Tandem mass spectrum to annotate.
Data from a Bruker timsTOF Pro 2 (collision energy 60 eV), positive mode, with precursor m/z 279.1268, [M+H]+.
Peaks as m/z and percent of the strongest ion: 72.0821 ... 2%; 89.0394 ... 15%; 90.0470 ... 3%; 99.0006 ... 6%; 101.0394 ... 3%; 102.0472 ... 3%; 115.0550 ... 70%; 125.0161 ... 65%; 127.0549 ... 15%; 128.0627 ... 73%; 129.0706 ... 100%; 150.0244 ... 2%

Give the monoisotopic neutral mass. 278.1186. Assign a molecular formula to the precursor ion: C15H20ClN2O+. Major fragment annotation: 129.0706 C10H9+; 128.0627 C10H8+; 127.0549 C10H7+; 125.0161 C7H6Cl+; 115.0550 C9H7+. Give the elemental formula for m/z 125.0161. C7H6Cl+. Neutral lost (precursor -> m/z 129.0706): C5H11ClN2O. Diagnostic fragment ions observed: 125.0161 = chlorobenzyl. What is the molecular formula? C15H19ClN2O. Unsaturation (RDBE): 7. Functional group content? urea, benzene ring, pyrrolidine, aryl chloride. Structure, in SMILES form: C(=O)(NC1CC(c2ccccc2Cl)C1)N1CCCC1.
